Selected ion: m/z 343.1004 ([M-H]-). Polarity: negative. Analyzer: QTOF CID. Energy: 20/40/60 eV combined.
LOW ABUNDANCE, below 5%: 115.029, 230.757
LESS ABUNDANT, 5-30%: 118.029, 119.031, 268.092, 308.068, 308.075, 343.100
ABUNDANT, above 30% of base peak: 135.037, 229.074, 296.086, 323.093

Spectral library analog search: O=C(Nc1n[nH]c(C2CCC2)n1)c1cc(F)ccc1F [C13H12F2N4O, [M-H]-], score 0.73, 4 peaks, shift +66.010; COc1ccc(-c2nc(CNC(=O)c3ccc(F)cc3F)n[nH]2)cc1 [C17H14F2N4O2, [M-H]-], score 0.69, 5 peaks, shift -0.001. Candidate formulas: C17H14F2N4O2 (-2.3 ppm), C12H23ClFN2O4P (+2.5 ppm), C8H16F3N8O2P (-2.7 ppm), C19H18ClFN2O (-4.3 ppm); 88 CHNOPSFCl formulas within 10 ppm. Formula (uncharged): C17H14F2N4O2. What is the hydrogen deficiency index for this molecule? 12. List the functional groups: amide, methoxy, benzene ring, aryl fluoride. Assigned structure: COc1ccc(-c2nc(CNC(=O)c3c(F)cccc3F)n[nH]2)cc1.
